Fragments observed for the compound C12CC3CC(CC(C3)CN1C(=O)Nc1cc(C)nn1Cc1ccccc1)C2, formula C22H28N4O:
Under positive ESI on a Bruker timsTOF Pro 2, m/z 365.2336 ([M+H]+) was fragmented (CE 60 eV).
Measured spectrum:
77.0389: 4
79.0545: 6
91.0546: 100
93.0705: 13
107.0862: 8
135.1174: 14
136.0509: 3
150.1284: 6
152.1441: 7
214.0978: 4
CCS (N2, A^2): 194.6
